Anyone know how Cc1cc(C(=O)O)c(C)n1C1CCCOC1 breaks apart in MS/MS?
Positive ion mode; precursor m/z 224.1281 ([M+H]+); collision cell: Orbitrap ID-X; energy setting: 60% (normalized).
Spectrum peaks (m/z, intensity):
Abundant [30-100%]: 67.0539,43.0177,96.0804,81.0569,41.0384,57.0696
Less abundant [5-30%]: 55.0540,108.0805,120.0804,65.0383,84.0804,79.0539
